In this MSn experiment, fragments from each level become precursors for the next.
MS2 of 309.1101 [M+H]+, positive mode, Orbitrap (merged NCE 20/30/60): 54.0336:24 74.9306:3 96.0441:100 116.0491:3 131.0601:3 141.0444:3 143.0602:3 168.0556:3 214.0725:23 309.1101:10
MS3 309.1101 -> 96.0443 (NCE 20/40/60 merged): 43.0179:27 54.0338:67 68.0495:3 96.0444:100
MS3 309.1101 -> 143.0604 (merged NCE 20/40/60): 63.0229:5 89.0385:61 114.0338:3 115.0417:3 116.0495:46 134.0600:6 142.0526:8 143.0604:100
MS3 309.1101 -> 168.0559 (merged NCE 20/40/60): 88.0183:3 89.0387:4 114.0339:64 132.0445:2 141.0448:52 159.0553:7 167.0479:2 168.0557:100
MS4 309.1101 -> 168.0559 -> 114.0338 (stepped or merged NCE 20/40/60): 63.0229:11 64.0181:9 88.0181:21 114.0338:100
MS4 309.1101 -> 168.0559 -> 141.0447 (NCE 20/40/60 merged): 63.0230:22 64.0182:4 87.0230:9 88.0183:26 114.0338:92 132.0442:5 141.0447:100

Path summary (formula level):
C15H13N6O2+ -(C10H7N5O)-> C5H6NO+
{"formula": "C15H12N6O2", "smiles": "Cc1cnc(Cn2cnc3c(nnn3-c3ccccc3)c2=O)o1", "name": "6-[(5-methyl-1,3-oxazol-2-yl)methyl]-3-phenyl-3H,6H,7H-[1,2,3]triazolo[4,5-d]pyrimidin-7-one"}
